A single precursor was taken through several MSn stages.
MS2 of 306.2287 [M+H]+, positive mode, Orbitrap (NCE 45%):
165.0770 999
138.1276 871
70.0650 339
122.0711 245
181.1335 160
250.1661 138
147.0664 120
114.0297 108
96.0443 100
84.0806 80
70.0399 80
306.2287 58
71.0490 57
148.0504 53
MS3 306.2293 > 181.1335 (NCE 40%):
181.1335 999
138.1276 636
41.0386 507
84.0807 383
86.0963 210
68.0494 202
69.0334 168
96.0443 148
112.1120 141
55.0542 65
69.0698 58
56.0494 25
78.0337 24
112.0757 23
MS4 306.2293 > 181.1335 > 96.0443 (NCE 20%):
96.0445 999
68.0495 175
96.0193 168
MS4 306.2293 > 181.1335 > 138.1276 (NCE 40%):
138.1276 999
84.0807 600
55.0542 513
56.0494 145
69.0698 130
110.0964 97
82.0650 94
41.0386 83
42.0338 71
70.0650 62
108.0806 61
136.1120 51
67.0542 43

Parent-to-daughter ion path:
C16H28N5O+ -(C6H11N3)-> C10H17N2O+ -(C5H11N)-> C5H6NO+
C16H28N5O+ -(C6H11N3)-> C10H17N2O+ -(CHNO)-> C9H16N+
formula: C16H27N5O
smiles: CC(C)(C)n1cnc(C(=O)NC2CC(N3CCCCC3)C2)n1
name: 1-tert-butyl-N-[3-(piperidin-1-yl)cyclobutyl]-1H-1,2,4-triazole-3-carboxamide
